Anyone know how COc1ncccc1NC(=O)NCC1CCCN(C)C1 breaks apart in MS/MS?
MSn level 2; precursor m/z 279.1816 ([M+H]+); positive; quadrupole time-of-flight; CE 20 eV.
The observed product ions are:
| m/z | rel. int. | ion |
|---|---|---|
| 112.113 | 9 | C7H14N+ |
| 125.072 | 2 | C6H9N2O+ |
| 129.140 | 53 | C7H17N2+ |
| 151.051 | 11 | C7H7N2O2+ |
| 155.119 | 62 | C8H15N2O+ |
| 279.182 | 100 | C14H23N4O2+ |
Collision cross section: 165.9
